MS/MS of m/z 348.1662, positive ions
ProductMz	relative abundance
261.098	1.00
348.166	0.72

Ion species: [M+H]+. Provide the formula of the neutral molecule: C16H21N5O4. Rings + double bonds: 9. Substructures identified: tertiary amine; morpholine; imidazole; pyrimidine. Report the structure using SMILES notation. Cc1oc2nc3c(c(=O)n(CCN4CCOCC4)c(=O)n3C)n2c1C. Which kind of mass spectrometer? Orbitrap ID-X. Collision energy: 20% (normalized).
